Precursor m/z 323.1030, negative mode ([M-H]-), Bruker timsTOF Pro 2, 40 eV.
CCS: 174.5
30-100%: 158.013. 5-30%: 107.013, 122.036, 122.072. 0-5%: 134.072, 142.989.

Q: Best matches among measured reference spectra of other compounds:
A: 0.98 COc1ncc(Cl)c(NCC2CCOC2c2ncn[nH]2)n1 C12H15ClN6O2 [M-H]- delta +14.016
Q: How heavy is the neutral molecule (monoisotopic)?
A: 324.1102
Q: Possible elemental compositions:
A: C13H17ClN6O2 (+0.4 ppm), C13H25ClN2OS2 (+1.8 ppm), C15H26Cl2OS (+6.6 ppm); 61 CHNOPSFCl formulas within 10 ppm
Q: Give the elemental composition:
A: C13H17ClN6O2
Q: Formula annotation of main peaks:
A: 158.013 C5H5ClN3O-; 122.072 C6H8N3-; 122.036 C5H4N3O-
Q: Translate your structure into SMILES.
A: COc1ncc(Cl)c(NCC2CCOC2c2nnc(C)[nH]2)n1
